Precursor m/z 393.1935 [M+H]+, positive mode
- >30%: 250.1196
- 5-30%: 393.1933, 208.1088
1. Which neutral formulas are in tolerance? C22H24F4N2 (-3.4 ppm), C22H24N4O3 (+3.5 ppm), C15H31ClF2N2O5 (-7.0 ppm); 89 CHNOPSFCl formulas within 10 ppm
2. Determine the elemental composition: C22H24N4O3
3. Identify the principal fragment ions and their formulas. 250.1196 C12H16N3O3+, 208.1088 C10H14N3O2+
4. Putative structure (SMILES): Cc1nc(N2CCOCC2)[nH]c(=O)c1CCC(=O)Nc1cccc2ccccc12
5. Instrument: Bruker timsTOF Pro 2
6. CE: 20 eV
